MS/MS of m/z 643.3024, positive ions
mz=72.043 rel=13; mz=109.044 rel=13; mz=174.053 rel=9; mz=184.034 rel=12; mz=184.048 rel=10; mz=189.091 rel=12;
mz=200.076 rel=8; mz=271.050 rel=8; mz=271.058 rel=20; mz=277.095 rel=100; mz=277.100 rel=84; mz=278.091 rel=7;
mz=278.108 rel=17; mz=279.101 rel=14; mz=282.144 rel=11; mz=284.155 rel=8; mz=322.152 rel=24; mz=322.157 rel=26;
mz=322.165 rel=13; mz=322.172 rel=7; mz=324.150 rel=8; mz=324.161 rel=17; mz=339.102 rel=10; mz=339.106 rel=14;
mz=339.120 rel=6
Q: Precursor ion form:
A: [2M+H]+
Q: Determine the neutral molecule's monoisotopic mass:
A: 321.1477
Q: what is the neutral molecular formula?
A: C19H19N3O2
Q: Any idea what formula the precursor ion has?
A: C38H39N6O4+
Q: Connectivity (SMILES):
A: COc1ccc(-c2nn(-c3ccccc3)cc2C(=O)N(C)C)cc1
Q: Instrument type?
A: Bruker timsTOF Pro 2
Q: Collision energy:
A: 60 eV
Q: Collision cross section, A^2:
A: 250.2
